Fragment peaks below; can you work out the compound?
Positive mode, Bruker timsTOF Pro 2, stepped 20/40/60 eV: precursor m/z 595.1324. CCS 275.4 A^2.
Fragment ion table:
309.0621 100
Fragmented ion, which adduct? [2M+Na]+
Chemical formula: C12H15ClN2O4
Notes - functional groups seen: carboxylic acid; amide; morpholine; aryl chloride
Identity: 2-[4-(4-chloro-1-methyl-1H-pyrrole-2-carbonyl)morpholin-3-yl]acetic acid
Any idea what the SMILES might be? Cn1cc(Cl)cc1C(=O)N1CCOCC1CC(=O)O
